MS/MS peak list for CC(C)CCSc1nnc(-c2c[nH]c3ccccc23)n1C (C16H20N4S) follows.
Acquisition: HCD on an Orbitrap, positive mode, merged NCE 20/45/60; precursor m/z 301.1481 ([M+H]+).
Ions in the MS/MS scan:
  (57.045,46)
  (74.006,26)
  (117.057,91) "C8H7N+"
  (131.060,70)
  (142.052,56)
  (143.060,33)
  (148.021,40)
  (157.063,24)
  (158.071,40)
  (172.087,32)
  (231.070,924) "C11H11N4S+"
  (301.148,999) "C16H21N4S+"
